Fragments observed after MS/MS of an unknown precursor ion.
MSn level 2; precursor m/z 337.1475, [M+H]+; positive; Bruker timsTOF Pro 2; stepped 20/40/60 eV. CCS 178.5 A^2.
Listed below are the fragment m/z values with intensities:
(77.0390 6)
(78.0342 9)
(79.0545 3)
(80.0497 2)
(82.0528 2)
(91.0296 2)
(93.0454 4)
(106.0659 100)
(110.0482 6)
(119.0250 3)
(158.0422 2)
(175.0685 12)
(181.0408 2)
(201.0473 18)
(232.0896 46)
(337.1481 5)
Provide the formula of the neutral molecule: C16H18F2N4O2. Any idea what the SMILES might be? CC(c1cccnc1)N(C)C(=O)Nc1cccc(OCC(F)F)n1.
